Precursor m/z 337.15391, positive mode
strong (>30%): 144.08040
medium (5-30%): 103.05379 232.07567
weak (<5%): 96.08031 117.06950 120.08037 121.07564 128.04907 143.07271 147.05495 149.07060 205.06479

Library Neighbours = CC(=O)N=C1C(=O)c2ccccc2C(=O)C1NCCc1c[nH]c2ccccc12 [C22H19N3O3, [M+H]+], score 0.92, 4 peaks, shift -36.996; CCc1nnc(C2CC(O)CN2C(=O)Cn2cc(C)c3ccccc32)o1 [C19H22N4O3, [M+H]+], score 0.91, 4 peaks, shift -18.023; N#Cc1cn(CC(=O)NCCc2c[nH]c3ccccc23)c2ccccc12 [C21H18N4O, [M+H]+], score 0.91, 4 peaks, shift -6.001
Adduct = [M+H]+
Formula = C20H20N2O3
Fragments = 144.08040 C10H10N+, 143.07271 C10H9N+, 103.05379 C8H7+
Class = Carboxylic acids and derivatives / Amino acids, peptides, and analogues
Smiles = c1ccc(CC(NC(=O)Cn2c(C)cc3ccccc32)C(=O)O)cc1
Name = EiM08-12773
Instrument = Orbitrap ID-X
Collision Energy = NCE 60%
